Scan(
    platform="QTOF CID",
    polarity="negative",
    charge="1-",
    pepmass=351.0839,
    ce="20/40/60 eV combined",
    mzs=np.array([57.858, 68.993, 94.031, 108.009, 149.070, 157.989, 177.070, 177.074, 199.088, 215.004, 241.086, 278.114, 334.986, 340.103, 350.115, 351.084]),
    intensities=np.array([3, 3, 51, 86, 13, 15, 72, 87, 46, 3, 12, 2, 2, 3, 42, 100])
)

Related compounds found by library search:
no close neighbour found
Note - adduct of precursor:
[M-H]-
Identify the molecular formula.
C16H20N2O3S2
Structural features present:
amide, sulfonamide, benzene ring, pyrrolidine, thiophene
Can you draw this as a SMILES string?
CCNS(=O)(=O)C1CCN(C(=O)Cc2csc3ccccc23)C1
